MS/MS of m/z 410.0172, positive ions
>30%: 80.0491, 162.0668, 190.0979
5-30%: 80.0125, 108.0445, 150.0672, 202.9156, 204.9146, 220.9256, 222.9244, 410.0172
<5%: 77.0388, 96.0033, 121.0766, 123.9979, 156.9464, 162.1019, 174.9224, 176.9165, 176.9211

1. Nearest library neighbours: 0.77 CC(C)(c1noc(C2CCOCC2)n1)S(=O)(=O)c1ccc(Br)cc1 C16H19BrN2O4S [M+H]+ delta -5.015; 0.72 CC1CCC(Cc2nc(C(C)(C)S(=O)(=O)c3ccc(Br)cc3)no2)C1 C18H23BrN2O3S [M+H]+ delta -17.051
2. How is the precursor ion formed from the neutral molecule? [M+H]+
3. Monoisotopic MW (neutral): 409.0096
4. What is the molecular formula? C16H16BrN3O3S
5. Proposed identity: 1-{3-[2-(4-bromobenzenesulfonyl)propan-2-yl]-1,2,4-oxadiazol-5-yl}cyclobutane-1-carbonitrile
6. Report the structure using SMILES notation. CC(C)(c1noc(C2(C#N)CCC2)n1)S(=O)(=O)c1ccc(Br)cc1
7. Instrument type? Bruker timsTOF Pro 2
8. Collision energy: stepped 20/40/60 eV
9. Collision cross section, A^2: 186.4
